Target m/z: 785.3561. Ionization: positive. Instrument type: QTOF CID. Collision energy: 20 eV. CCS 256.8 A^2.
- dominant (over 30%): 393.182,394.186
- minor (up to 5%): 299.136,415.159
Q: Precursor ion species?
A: [2M+H]+
Q: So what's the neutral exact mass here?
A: 392.1736
Q: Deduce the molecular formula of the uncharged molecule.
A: C23H24N2O4
Q: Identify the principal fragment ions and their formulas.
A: 393.182 C23H25N2O4+
